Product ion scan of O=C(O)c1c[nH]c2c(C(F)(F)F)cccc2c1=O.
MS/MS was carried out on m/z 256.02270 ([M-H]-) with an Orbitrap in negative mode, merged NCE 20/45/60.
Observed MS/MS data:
# big peaks, over 30%
172.01971 [C10H3FNO-]; 192.02589 [C10H4F2NO-]; 212.03188 [C10H5F3NO-]; 256.02153 [C11H5F3NO3-]
# small peaks, up to 5%
144.02491
